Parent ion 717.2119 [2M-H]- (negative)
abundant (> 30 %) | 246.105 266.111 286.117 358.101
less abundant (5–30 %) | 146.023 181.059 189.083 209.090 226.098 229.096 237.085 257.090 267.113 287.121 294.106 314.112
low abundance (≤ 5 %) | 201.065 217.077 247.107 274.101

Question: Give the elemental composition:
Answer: C15H16F3N3O4
Question: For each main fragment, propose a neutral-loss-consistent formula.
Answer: 266.111 C13H14F2N3O-, 237.085 C12H11F2N2O-, 229.096 C11H12F3N2-, 226.098 C13H12N3O-, 201.065 C9H8F3N2-, 146.023 C6H3F3N-
Question: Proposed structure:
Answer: CNC(=O)C1CCC(C(=O)O)N(C(=O)c2ccc(C(F)(F)F)cn2)C1
Question: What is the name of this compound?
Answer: (2S,5S)-5-(methylcarbamoyl)-1-[5-(trifluoromethyl)pyridine-2-carbonyl]piperidine-2-carboxylic acid
Question: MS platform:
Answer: Bruker timsTOF Pro 2
Question: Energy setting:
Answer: 60 eV
Question: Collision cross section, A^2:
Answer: 257.3
